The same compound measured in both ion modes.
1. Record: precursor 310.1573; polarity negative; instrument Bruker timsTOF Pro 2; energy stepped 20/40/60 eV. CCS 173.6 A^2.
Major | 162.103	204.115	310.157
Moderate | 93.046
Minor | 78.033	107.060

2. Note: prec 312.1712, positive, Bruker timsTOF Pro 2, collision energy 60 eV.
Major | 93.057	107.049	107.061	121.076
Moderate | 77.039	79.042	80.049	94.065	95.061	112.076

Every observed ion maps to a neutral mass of 311.1646 from 310.1573 as [M-H]-; 311.1639 from 312.1712 as [M+H]+.
{"formula": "C18H21N3O2", "fragments": "from the [M+H]+ precursor, 121.076 C7H9N2+; 107.061 C6H7N2+; 107.049 C7H7O+; 94.065 C6H8N+; 93.057 C6H7N+", "smiles": "O=C(CCc1ccc(O)cc1)N1CCN(c2ccncc2)CC1"}
